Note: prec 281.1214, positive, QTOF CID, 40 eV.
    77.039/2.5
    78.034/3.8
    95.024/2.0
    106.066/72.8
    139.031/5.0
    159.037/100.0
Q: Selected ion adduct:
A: [M+H]+
Q: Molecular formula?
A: C13H14F2N4O
Q: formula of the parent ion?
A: C13H15F2N4O+
Q: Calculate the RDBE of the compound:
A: 8
Q: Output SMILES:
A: O=C(NCCc1cccnc1)c1ccn(CC(F)F)n1
